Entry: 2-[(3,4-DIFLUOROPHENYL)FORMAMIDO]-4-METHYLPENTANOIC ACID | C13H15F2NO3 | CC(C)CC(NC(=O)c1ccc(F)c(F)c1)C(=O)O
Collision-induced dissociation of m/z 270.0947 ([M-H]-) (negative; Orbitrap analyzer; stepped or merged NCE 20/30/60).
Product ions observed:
| m/z | rel. int. |
|---|---|
| 73.0076 | 28 |
| 93.0138 | 324 |
| 113.0200 | 999 |
| 157.0096 | 25 |
| 226.1035 | 499 |
| 270.0930 | 236 |
